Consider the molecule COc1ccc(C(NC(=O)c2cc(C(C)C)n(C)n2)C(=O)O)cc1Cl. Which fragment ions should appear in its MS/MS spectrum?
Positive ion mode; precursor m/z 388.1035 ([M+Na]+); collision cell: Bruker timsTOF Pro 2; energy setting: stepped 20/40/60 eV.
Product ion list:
190.0957 100
191.0749 6
191.0798 19
220.9977 11
388.1028 89
Collision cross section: 201.6
